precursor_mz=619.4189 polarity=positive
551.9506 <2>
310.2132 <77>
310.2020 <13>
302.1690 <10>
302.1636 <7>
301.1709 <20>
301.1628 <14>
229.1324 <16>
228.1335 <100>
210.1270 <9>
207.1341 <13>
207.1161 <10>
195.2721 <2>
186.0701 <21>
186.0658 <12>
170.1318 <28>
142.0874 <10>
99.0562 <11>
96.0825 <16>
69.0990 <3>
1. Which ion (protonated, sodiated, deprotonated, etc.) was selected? [2M+H]+
2. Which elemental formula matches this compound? C16H27N3O3
3. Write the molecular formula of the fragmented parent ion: C32H55N6O6+
4. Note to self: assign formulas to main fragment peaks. 310.2132 C16H28N3O3+, 228.1335 C10H18N3O3+, 142.0874 C7H12NO2+, 99.0562 C4H7N2O+, 96.0825 C6H10N+
5. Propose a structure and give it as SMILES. O=C(COC1CCCCC1)N1CCCC(N2CCNC2=O)C1
6. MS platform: Bruker timsTOF Pro 2
7. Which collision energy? stepped 20/40/60 eV
8. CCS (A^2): 256.9
